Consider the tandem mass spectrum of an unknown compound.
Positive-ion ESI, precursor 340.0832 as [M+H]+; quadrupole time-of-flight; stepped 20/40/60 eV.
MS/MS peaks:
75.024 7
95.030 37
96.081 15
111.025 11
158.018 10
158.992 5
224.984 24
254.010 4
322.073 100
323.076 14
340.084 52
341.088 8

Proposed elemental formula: C13H16F3NO4S
Assigned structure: CC1CN(S(=O)(=O)c2ccccc2OC(F)(F)F)CC1CO
